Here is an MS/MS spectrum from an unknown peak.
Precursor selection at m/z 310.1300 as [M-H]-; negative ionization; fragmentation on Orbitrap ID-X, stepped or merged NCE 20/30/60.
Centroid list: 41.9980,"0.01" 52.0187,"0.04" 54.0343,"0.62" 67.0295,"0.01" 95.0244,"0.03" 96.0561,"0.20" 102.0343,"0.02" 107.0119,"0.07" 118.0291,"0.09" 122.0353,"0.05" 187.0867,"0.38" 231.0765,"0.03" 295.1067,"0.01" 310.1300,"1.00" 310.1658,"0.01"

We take [M-H]-, so the intact neutral weighs 310.1300 + 1.0073 = 311.1373 Da.
Got 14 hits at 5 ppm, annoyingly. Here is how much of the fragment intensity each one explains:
C11H18ClN9 -0.3 ppm, 82%
C16H17N5O2 -3.0 ppm, 100%
C8H19ClFN9O -4.0 ppm, 86%
C10H22ClN5O4 +4.0 ppm, 83%
C9H22N5O5P +4.6 ppm, 85%
The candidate C16H17N5O2 wins on explained fragment intensity; error -3.0 ppm, RDBE 11.
Main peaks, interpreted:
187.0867 C11H11N2O-, loss of C5H5N3O
122.0353 C5H4N3O-, loss of C11H12N2O
107.0119 C4HN3O-, loss of C12H15N2O
96.0561 C4H6N3-, loss of C12H10N2O2
95.0244 C4H3N2O-, loss of C12H13N3O
52.0187 C3H2N-, loss of C13H14N4O2
Matched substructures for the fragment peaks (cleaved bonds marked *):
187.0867 *c1cc(-c2ccc(OC)cc2)nn1C
122.0353 *C(=O)Nc1cnn(C)c1
107.0119 *C(=O)Nc1cnn(*)c1
96.0561 *Nc1cnn(C)c1
Confirmed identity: 3-(4-methoxyphenyl)-1-methyl-N-(1-methyl-1H-pyrazol-4-yl)-1H-pyrazole-5-carboxamide, C16H17N5O2, c1cc(-c2cc(C(=O)Nc3cnn(C)c3)n(C)n2)ccc1OC
